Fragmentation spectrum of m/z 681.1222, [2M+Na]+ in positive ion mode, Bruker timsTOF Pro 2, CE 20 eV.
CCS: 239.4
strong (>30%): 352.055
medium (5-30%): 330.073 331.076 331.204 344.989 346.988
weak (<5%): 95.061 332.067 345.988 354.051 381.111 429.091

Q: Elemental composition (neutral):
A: C16H15N3OS2
Q: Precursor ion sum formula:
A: C32H30N6NaO2S4+
Q: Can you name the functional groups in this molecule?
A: amide; benzene ring; thiazole
Q: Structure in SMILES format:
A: Cc1nc(-c2cccc(C(=O)NC(C)c3nccs3)c2)cs1
Q: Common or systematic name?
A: 3-(2-methyl-1,3-thiazol-4-yl)-N-[1-(1,3-thiazol-2-yl)ethyl]benzamide
